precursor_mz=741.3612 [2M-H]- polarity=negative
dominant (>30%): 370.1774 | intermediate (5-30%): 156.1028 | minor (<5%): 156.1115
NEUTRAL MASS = 371.1845
FORMULA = C20H25N3O4
PRECURSOR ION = C40H49N6O8-
RDBE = 10
SMILES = Cc1ccc(-c2noc(CCC(=O)NC3CCCCCC3C(=O)O)n2)cc1
INSTRUMENT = Bruker timsTOF Pro 2
COLLISION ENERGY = 40 eV
CCS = 270.5
